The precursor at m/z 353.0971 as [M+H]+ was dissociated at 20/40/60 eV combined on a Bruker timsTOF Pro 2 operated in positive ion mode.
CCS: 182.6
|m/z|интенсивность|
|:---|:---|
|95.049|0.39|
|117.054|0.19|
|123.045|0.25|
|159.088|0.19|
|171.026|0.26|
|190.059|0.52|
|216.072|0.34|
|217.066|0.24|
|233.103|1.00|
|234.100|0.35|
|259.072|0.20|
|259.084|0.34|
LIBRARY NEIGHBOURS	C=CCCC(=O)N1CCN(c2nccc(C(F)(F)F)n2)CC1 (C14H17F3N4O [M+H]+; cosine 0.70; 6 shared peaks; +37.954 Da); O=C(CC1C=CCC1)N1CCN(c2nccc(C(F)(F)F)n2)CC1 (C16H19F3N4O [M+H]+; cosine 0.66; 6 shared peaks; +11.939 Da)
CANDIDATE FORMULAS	C16H17FN2O4S (+1.5 ppm), C15H22ClFO4S (-3.7 ppm), C8H22ClFN6O2S2 (-5.7 ppm), C17H18FO5P (+6.3 ppm), C21H17ClO3 (+9.1 ppm); 121 CHNOPSFCl formulas within 10 ppm
FORMULA	C16H17FN2O4S
FRAGMENTS	95.049 C6H7O+
SMILES	N#Cc1cc(F)ccc1CS(=O)(=O)N1CC2CCCC2C1C(=O)O
